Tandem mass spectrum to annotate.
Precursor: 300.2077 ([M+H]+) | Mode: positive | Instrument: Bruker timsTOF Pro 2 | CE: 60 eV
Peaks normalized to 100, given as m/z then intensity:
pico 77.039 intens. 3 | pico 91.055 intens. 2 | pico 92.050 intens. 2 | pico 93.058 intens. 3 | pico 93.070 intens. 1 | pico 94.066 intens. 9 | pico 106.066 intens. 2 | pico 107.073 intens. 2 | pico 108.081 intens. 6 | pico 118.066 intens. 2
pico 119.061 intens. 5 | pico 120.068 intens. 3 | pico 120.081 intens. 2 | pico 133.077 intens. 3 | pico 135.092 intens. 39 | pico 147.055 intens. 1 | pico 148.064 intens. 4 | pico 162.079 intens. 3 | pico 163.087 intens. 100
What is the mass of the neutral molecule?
299.1998
Formula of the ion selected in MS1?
C18H26N3O+
Assign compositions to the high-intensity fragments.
163.087 C9H11N2O+; 135.092 C8H11N2+; 94.066 C6H8N+
Identify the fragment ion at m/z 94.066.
C6H8N+
Determine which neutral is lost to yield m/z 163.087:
C9H15N
What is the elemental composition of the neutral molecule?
C18H25N3O
What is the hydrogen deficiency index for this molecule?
8
Anyone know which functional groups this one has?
urea; pyridine; piperidine; pyrrolidine
Identify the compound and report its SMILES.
Cc1cc(C)c(NC(=O)N2C3CCC2CC2(CC2)C3)c(C)n1
